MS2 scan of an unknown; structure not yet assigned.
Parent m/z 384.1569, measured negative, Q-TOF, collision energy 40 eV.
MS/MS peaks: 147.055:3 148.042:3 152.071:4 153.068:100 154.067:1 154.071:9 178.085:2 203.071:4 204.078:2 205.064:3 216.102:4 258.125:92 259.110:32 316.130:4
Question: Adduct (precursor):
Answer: [M-H]-
Question: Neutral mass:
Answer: 385.1638
Question: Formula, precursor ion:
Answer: C20H22N3O5-
Question: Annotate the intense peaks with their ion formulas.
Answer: 316.130 C16H18N3O4-; 259.110 C14H15N2O3-; 258.125 C14H16N3O2-; 216.102 C13H14NO2-; 203.071 C12H11O3-; 153.068 C7H9N2O2-; 152.071 C8H10NO2-; 148.042 C8H6NO2-
Question: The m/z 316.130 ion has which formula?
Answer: C16H18N3O4-
Question: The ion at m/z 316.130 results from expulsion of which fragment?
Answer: C4H4O
Question: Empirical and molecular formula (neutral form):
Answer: C20H23N3O5
Question: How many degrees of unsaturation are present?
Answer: 11
Question: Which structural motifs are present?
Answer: amide, benzene ring, piperidine, furan
Question: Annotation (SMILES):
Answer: NC(=O)COc1cccc(CNC(=O)C2CCCCN2C(=O)c2ccco2)c1
